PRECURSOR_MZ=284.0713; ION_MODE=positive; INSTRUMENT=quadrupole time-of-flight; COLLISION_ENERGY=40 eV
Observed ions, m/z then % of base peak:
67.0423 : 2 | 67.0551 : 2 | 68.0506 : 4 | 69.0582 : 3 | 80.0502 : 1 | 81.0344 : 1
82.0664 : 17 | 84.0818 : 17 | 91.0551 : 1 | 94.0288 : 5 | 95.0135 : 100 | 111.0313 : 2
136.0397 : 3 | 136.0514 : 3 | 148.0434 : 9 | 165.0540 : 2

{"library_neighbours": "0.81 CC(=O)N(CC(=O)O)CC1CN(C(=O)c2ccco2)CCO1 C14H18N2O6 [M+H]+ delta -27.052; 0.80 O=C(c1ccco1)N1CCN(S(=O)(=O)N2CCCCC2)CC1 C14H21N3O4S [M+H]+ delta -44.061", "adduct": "[M+H]+", "neutral_mass": "283.0627", "formula": "C11H13N3O4S", "precursor_ion": "C11H14N3O4S+", "rdbe": "7", "smiles": "CC1(S(=O)(=O)NCc2noc(-c3ccco3)n2)CC1", "name": "N-{[5-(furan-2-yl)-1,2,4-oxadiazol-3-yl]methyl}-1-methylcyclopropane-1-sulfonamide"}
